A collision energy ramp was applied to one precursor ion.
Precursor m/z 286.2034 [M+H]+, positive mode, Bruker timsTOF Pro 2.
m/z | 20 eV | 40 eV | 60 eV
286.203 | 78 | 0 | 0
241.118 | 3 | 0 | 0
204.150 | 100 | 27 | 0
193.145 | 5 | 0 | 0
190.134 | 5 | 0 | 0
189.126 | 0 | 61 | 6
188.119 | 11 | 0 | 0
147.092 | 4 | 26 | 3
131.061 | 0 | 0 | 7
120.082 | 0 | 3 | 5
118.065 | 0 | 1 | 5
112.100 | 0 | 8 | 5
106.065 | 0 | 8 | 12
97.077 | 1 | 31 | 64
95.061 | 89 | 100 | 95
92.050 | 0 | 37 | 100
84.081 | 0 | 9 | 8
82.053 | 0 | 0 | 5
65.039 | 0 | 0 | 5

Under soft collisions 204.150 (C12H18N3+) leads; under hard collisions 92.050 (C6H6N+) leads.
Main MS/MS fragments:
204.150 C12H18N3+; 189.126 C11H15N3+; 188.119 C11H14N3+; 147.092 C9H11N2+; 106.065 C7H8N+; 97.077 C5H9N2+; 95.061 C5H7N2+; 92.050 C6H6N+
State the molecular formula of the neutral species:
C16H23N5
What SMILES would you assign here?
CC1CN(Cc2cccnc2)CCN1Cc1nccn1C
What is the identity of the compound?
2-methyl-1-[(1-methyl-1H-imidazol-2-yl)methyl]-4-[(pyridin-3-yl)methyl]piperazine
